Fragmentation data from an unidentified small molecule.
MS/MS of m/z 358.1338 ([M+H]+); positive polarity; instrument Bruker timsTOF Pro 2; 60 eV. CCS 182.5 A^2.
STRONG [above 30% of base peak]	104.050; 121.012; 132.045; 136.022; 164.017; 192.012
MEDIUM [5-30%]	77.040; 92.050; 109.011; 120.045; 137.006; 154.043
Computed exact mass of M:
357.1259
Which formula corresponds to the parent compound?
C17H19N5O2S
Hydrogen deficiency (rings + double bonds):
11
Give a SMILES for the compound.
O=C(CSc1nncn1C1CC1)Nc1cccc(C(=O)NC2CC2)c1
